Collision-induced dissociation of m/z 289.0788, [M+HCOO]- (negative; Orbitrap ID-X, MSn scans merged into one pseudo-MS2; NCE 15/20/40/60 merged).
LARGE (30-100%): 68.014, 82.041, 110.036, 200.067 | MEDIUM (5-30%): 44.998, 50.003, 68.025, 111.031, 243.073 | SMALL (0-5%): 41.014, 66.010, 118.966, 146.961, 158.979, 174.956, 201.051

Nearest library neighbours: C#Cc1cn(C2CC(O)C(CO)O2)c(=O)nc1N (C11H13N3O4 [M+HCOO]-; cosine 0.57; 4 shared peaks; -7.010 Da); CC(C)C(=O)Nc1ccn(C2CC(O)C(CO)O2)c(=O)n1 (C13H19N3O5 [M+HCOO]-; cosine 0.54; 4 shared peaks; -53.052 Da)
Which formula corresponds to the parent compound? C8H12N4O5
Biosynthetic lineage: Carbohydrates > Nucleosides > Purine nucleos(t)ides
Putative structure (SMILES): Nc1ncn(C2OC(CO)C(O)C2O)c(=O)n1
Can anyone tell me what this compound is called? 5-azacytidine
